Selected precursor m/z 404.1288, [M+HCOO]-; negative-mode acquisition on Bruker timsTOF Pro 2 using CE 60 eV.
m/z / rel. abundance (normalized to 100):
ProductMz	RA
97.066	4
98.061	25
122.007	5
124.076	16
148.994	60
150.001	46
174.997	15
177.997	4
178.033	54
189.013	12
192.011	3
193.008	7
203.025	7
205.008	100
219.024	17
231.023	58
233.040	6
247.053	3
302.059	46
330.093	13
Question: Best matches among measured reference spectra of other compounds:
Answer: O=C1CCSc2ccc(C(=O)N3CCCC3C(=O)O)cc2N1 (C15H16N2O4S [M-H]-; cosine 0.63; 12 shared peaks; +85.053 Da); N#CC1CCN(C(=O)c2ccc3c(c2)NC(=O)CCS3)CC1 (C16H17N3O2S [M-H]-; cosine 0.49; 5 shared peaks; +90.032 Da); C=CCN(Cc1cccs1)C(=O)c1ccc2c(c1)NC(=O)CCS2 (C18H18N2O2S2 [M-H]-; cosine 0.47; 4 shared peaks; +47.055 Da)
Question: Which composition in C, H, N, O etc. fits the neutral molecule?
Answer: C18H21N3O3S
Question: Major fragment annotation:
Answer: 231.023 C11H7N2O2S-; 205.008 C9H5N2O2S-; 178.033 C9H8NOS-; 150.001 C7H4NOS-; 148.994 C7H3NOS-
Question: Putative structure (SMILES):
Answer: O=C1CCSc2ccc(C(=O)N3CC(NC(=O)C4CCC4)C3)cc2N1
